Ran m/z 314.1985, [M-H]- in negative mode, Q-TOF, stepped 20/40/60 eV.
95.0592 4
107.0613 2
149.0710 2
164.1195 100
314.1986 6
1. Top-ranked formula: C17H25N5O
2. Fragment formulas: 164.1195 C9H14N3-
3. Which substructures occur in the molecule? amide; piperidine; imidazole; pyrazole
4. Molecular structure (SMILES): Cc1cc(C2CCCN(C(=O)CCCn3ccnc3C)C2)n[nH]1
